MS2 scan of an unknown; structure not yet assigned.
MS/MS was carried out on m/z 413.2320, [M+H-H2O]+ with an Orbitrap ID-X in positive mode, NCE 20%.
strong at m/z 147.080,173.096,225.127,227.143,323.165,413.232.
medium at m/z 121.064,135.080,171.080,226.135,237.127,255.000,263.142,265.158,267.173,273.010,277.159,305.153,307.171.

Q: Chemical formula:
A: C25H34O6
Q: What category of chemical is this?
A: Hydroxysteroids
Q: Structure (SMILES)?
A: CCCC1OC2CC3C4CCC5=CC(=O)C=CC5(C)C4C(O)CC3(C)C2(C(=O)CO)O1
Q: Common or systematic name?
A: budesonide
